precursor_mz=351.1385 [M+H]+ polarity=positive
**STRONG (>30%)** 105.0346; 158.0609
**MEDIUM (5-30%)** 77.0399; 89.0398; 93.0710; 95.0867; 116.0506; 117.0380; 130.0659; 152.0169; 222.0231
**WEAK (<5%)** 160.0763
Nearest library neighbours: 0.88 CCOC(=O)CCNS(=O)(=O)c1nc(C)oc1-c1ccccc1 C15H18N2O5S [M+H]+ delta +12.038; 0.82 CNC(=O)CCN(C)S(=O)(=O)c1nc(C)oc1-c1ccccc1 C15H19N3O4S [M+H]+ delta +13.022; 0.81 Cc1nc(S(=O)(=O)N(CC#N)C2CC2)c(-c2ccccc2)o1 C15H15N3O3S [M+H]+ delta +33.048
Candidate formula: C17H22N2O4S
m/z 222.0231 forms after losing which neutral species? C7H15NO
Do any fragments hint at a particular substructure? 77.0399 = phenyl
Annotated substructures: sulfonamide; benzene ring
Candidate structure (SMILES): Cc1nc(S(=O)(=O)NCC2CCOC(C)C2)c(-c2ccccc2)o1
Instrument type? Bruker timsTOF Pro 2
Collision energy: 40 eV
Collision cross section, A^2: 180.1
